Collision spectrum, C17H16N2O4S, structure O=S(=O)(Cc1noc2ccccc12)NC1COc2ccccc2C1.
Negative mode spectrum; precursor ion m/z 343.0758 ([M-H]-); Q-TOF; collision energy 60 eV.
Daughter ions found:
up to 5%: 144.0460; 134.0609 [C8H8NO-]; 133.0652 [C9H9O-]; 131.0368; 130.0415 [C9H6O-]; 90.0341 [C6H4N-]; 63.9614 [O2S-]
5 to 30%: 119.0497 [C8H7O-]; 107.0494 [C7H7O-]; 106.0416 [C7H6O-]
over 30%: 118.0294 [C7H4NO-]; 93.0341 [C6H5O-]
CCS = 188.5
